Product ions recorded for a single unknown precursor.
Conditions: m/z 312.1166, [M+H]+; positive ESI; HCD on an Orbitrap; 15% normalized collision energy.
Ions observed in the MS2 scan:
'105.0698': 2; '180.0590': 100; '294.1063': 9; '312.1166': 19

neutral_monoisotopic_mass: 311.1092
What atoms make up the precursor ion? C17H18N3OS+
Formula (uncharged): C17H17N3OS
Give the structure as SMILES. c1c(-c2ccn[nH]2)sc(C)c1NC(=O)CCc1ccccc1
Name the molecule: N-[2-METHYL-5-(1H-PYRAZOL-5-YL)THIOPHEN-3-YL]-3-PHENYLPROPANAMIDE
